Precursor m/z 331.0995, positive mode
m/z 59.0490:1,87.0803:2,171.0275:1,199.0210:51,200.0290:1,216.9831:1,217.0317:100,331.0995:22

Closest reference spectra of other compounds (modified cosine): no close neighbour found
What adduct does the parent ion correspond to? [M+H]+
Determine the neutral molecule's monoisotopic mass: 330.0926
Formulas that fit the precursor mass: C18H18O4S (-1.1 ppm), C12H24Cl2N2O2S (-4.0 ppm), C9H17F3N6S2 (+4.2 ppm); 41 CHNOPSFCl formulas within 5 ppm
From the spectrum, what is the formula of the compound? C18H18O4S
Write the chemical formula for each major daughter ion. 217.0317 C12H9O2S+, 199.0210 C12H7OS+
Report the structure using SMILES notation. CCOC(=O)C(C)(C)Oc1cccc2c3ccccc3[s+]([O-])c12
Instrument: Orbitrap ID-X
CE: NCE 20
